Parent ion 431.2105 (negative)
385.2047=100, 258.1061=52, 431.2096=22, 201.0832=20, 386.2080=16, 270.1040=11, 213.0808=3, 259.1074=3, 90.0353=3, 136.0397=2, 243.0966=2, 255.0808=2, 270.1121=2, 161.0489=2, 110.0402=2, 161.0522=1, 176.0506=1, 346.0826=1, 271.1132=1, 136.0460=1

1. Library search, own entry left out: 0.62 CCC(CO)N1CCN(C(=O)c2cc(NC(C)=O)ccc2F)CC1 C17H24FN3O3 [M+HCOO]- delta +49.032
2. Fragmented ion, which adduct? [M+HCOO]-
3. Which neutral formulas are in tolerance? C15H35ClN4O3S (+1.2 ppm), C21H27FN4O2 (+1.3 ppm), C15H29F3N4O4 (-4.6 ppm); 67 CHNOPSFCl formulas within 10 ppm
4. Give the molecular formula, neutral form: C21H27FN4O2
5. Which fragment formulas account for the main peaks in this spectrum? 385.2047 C21H26FN4O2-, 258.1061 C14H13FN3O-, 201.0832 C12H10FN2-
6. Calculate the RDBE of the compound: 10
7. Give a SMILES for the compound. C1(=O)CC(CNC(=O)CCC(C)C)C(c2cnn(-c3ccc(F)cc3)c2)N1C
8. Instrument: Bruker timsTOF Pro 2
9. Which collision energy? 20/40/60 eV combined
10. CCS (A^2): 203.5
